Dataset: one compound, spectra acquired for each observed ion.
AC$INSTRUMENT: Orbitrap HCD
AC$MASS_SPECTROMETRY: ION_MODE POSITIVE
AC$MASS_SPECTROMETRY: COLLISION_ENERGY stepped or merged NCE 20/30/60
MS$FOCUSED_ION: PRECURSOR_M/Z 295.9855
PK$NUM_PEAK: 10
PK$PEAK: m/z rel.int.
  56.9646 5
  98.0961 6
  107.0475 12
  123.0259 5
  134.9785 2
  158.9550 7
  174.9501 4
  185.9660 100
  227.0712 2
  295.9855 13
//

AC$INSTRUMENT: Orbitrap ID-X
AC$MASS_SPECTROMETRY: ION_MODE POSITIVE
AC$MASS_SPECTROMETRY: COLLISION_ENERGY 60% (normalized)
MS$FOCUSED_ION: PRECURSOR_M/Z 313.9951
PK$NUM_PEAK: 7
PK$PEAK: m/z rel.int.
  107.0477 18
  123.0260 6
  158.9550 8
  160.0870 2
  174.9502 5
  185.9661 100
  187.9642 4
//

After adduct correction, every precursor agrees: 312.9888 from 295.9855 as [M+H-H2O]+, 312.9878 from 313.9951 as [M+H]+.
MolecularFormula: C11H12BrN3OS. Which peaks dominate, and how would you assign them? from the [M+H]+ precursor, 185.9661 C5H5BrN3+, 158.9550 C4H4BrN2+, 123.0260 C7H7S+, 107.0477 C5H5N3+. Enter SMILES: OC(CCNc1ncc(Br)cn1)c1ccsc1.
